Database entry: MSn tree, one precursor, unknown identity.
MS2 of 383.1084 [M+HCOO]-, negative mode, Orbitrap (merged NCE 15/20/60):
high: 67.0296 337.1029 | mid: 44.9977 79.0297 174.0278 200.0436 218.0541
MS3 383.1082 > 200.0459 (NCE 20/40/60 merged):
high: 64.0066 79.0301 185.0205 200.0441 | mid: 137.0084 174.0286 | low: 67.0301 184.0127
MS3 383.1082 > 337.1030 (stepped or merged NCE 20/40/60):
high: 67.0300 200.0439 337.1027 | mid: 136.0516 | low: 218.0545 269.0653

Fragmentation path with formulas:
C15H14F3N6O3- -(CH2O2)-> C14H12F3N6O-
Formula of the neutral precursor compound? C14H13F3N6O. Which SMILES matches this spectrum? Cn1nc(C(F)(F)F)c2cc(C(=O)NCCn3cccn3)cnc21.
